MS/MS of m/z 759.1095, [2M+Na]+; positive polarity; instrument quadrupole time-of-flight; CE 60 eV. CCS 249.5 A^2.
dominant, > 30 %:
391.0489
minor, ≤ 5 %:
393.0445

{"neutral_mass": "368.0598", "formula": "C16H17ClN2O4S", "fragments": "391.0489 C16H17ClN2NaO4S+"}
